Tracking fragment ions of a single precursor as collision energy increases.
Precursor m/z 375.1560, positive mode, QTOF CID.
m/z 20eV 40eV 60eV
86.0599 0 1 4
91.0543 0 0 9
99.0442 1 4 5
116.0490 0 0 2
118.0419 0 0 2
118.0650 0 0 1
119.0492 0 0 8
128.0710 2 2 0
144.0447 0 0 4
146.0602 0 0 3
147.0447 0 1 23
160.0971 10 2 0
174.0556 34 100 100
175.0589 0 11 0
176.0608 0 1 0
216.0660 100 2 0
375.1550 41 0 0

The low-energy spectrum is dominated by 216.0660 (C12H10NO3+), the high-energy spectrum by 174.0556 (C10H8NO2+).
1. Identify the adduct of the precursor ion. [M+H]+
2. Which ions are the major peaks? 216.0660 C12H10NO3+; 174.0556 C10H8NO2+; 147.0447 C9H7O2+
3. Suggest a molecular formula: C19H22N2O6
4. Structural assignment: COC(=O)CC1CN(C(=O)CCN2C(=O)c3ccc(C)cc3C2=O)CCO1
